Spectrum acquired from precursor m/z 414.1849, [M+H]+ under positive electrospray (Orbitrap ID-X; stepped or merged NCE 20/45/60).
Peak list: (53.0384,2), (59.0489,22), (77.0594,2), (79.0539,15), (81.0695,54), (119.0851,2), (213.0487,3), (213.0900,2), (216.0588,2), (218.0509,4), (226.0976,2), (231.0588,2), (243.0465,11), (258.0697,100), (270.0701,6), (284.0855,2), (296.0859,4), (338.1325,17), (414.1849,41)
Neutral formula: C22H27N3O3S
Resolved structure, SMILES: COCCOC1CCC(Nc2cc(=O)n(C)c3ccc(-c4cncs4)cc23)CC1
Name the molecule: CD38 inhibitor 1
